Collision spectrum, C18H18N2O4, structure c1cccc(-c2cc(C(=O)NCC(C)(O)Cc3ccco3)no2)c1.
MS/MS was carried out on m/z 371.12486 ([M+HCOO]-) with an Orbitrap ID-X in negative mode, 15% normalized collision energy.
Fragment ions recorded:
144.04480 [100] [C9H6NO-]
44.99760 [57]
325.11920 [43] [C18H17N2O4-]
180.06602 [4] [C9H10NO3-]
